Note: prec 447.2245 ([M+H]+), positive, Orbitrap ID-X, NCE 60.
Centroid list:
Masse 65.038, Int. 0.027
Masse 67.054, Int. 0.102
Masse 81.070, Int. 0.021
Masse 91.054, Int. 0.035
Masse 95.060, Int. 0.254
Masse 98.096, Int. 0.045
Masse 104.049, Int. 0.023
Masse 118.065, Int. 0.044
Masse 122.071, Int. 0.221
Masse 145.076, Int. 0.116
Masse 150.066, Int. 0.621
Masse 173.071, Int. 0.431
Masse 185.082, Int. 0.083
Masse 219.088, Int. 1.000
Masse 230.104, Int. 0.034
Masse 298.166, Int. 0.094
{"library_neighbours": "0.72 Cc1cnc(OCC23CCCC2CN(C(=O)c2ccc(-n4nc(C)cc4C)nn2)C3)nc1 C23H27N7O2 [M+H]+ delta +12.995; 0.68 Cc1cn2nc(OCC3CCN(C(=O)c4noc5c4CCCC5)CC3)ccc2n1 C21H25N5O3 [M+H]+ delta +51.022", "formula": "C23H26N8O2", "fragments": "298.166 C16H20N5O+, 185.082 C10H9N4+, 173.071 C10H9N2O+, 150.066 C7H8N3O+, 122.071 C6H8N3+, 98.096 C6H12N+, 95.060 C5H7N2+, 67.054 C5H7+", "smiles": "Cc1cn2nc(OCC3CCN(C(=O)c4ccc(-n5nc(C)cc5C)nn4)CC3)ccc2n1"}
